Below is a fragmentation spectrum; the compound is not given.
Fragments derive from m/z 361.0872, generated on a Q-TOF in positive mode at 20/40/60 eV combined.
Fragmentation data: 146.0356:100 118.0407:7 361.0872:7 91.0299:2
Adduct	[M+H]+
Precursor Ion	C17H15ClFN4O2+
Formula	C17H14ClFN4O2
Smiles	c1(C(=O)N2CCOC(c3ccc(F)cc3Cl)C2)cnn2cccnc12
